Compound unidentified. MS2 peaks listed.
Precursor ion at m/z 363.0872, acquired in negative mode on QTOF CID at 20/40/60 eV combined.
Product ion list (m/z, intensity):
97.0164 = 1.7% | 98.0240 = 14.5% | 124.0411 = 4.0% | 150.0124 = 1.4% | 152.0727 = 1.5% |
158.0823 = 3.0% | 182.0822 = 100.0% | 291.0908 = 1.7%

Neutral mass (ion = [M-H]-): 363.0872 + 1.0073 = 364.0945 Da.
formula_candidates=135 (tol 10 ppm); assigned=C16H17ClN4O4; error=+1.8 ppm; rdbe=10
MS2 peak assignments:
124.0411 C6H6NO2-, loss of C10H10ClN3O2
98.0240 C4H4NO2-, loss of C12H12ClN3O2
Explained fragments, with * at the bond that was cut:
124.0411 *C(=O)N(*)C1CCOCC1
Everything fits O=C(O)CN(C(=O)c1cn(-c2ccccc2Cl)nn1)C1CCOCC1, a C16H17ClN4O4 molecule.
